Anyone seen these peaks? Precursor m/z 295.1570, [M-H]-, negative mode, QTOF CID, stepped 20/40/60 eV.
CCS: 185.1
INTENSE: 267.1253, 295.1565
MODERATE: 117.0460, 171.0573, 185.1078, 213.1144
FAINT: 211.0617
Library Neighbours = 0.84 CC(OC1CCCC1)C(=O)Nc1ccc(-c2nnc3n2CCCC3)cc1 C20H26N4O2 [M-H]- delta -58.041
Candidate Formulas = C17H20N4O (+1.9 ppm), C17H28S2 (+3.5 ppm), C11H22F2N4O3 (-5.8 ppm), C12H20F4N4 (+6.3 ppm); 21 CHNOPSFCl formulas within 10 ppm
Formula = C17H20N4O
Groups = amide; benzene ring
Smiles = O=C(Nc1ccc(-c2nnc3n2CCCC3)cc1)C1CCC1
